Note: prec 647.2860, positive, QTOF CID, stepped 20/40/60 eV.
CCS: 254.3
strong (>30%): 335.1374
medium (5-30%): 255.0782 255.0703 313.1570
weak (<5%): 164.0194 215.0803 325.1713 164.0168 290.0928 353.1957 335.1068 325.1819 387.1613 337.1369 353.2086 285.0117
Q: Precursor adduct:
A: [2M+Na]+
Q: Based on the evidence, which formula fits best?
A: C18H20N2O3
Q: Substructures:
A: ester; methoxy; benzene ring; imidazole
Q: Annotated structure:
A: n1c(-c2cccc(OC)c2)[nH]c(C)c1C(=O)OC1(C2CC2)CC1
